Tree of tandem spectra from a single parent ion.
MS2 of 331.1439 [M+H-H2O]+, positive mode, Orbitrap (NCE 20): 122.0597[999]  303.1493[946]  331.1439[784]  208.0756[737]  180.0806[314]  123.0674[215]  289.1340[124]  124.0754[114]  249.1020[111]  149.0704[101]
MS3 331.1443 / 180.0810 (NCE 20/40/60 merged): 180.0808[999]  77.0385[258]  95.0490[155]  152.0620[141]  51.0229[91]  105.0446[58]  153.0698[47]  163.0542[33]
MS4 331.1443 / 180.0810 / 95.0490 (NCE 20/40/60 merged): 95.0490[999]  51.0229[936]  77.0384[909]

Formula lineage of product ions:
C21H19N2O2+, minus C8H9NO2 gives C13H10N+
1. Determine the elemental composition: C21H20N2O3
2. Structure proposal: CC(=NNC(=O)C(O)(c1ccccc1)c1ccccc1)c1ccc(C)o1
